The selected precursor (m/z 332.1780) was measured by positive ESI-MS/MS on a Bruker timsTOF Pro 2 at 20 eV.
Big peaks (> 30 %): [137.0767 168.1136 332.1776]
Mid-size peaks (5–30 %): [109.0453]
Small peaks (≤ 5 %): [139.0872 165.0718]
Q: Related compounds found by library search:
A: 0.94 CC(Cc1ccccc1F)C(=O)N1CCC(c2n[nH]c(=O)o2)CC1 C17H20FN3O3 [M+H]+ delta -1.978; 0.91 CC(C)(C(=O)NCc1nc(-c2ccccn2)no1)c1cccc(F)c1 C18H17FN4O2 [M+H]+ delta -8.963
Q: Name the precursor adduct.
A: [M+H]+
Q: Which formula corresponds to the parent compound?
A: C18H22FN3O2
Q: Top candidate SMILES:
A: Cc1noc(C2CCCN(C(=O)C(C)Cc3cccc(F)c3)C2)n1
Q: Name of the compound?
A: 3-(3-fluorophenyl)-2-methyl-1-[3-(3-methyl-1,2,4-oxadiazol-5-yl)piperidin-1-yl]propan-1-one
